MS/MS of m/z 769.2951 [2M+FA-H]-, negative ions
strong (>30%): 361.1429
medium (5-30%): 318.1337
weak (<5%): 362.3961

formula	C19H18N6O2
precursor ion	C39H37N12O6-
fragments	361.1429 C19H17N6O2-
instrument	Bruker timsTOF Pro 2
collision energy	20 eV
ccs	280.4
